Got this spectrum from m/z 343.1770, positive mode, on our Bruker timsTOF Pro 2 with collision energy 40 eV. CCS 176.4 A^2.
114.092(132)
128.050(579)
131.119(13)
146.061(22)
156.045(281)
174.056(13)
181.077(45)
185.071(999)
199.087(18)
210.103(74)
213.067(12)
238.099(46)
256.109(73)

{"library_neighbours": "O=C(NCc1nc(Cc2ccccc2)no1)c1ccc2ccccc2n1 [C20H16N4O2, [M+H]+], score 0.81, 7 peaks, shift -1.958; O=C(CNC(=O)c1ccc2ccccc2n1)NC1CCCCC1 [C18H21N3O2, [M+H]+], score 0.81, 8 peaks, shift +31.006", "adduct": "[M+H]+", "candidate_formulas": "C18H22N4O3 (+1.6 ppm), C15H23FN4O4 (-1.8 ppm), C12H24F2N4O5 (-5.1 ppm), C16H21F3N4O (+8.7 ppm), C10H23FN6O6 (+10.0 ppm); 49 CHNOPSFCl formulas within 10 ppm", "formula": "C18H22N4O3", "smiles": "O=C(CNC(=O)c1nccc2ccccc12)NCCN1CCOCC1"}
